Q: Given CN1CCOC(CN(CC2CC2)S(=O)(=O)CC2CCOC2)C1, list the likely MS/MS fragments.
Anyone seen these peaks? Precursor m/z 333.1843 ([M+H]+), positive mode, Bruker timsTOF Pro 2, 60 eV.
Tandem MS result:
<mz>70.066 71.073 72.045 72.081 82.065 83.049 84.044 84.081 86.060 88.076 96.081 100.076 102.092 110.097 112.076 114.092</mz>
<intensity>41 11 11 41 100 61 11 23 13 39 57 68 20 12 50 45</intensity>
Collision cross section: 180.8
